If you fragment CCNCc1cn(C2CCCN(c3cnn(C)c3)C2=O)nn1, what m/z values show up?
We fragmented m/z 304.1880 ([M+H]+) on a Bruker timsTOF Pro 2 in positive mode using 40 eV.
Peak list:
s (30-100%): 150.1037 [C8H12N3+]. m (5-30%): 108.0564 [C5H6N3+],108.0818,110.0718 [C5H8N3+],148.0864 [C8H10N3+],178.0987 [C9H12N3O+]. w (0-5%): 70.0654 [C4H8N+],79.0551.
